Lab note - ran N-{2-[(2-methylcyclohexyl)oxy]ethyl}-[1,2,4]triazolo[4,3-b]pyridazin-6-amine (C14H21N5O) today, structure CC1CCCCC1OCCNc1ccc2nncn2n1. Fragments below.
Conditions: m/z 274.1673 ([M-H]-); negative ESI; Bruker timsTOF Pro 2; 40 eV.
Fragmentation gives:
MAJOR (30-100%): 111.0817, 119.0360, 109.0665
MODERATE (5-30%): 92.0245, 105.0343, 131.0516, 94.0409, 120.0453, 118.0385, 178.0726
CCS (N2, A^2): 170.5
